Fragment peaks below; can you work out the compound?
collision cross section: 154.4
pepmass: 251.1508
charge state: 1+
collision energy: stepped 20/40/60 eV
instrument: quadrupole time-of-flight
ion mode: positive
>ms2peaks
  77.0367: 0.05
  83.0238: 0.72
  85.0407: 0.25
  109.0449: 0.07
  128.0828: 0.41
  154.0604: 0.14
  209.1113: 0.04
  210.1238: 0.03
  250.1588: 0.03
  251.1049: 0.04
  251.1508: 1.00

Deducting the [M+H-CH3OH]+ adduct from the precursor gives 251.1508 + 31.0189 = 282.1697 Da.
Got 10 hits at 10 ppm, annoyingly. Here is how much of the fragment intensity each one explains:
C13H22N4O3 +1.9 ppm, 92%
C10H23FN4O4 -2.1 ppm, 40%
C11H27N2O4P -3.9 ppm, 40%
C12H27ClN2O3 -4.5 ppm, 25%
C12H26O7 +6.7 ppm, 23%
Scoring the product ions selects C13H22N4O3 (mass error +1.9 ppm, RDBE 5).
Observed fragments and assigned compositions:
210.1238 C10H16N3O2+, loss of acetonitrile (C2H3N)
154.0604 C6H8N3O2+, loss of C6H11N
128.0828 C5H10N3O+, loss of C7H9NO
85.0407 C3H5N2O+, loss of C9H14N2O
83.0238 C3H3N2O+, loss of C9H16N2O
77.0367 C6H5+, loss of C6H14N4O2
Substructures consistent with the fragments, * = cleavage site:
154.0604 *C(=O)N(C)Cc1nc(C)no1
128.0828 *N(C)Cc1nc(C)no1
85.0407 *c1nc(C)no1
83.0238 *c1nc(C)no1
Record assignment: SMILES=COC1CCCC(NC(=O)N(C)Cc2nc(C)no2)C1; formula=C13H22N4O3
